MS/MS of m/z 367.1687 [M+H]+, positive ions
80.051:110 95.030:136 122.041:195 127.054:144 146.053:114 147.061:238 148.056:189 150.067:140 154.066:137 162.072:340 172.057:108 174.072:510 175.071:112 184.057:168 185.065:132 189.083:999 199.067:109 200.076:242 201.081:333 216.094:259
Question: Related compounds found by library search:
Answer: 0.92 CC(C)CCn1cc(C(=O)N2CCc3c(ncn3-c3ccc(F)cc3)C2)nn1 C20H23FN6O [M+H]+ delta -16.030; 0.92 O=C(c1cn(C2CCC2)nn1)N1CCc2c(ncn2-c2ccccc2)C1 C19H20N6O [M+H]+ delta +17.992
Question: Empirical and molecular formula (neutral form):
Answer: C19H19FN6O
Question: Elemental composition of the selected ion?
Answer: C19H20FN6O+
Question: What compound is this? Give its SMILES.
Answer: O=C(c1cn(C2CCC2)nn1)N1CCc2c(ncn2-c2ccc(F)cc2)C1
Question: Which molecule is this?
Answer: 1-cyclobutyl-4-[1-(4-fluorophenyl)-1H,4H,5H,6H,7H-imidazo[4,5-c]pyridine-5-carbonyl]-1H-1,2,3-triazole
Question: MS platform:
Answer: Bruker timsTOF Pro 2
Question: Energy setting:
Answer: 60 eV
Question: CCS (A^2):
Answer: 195.9
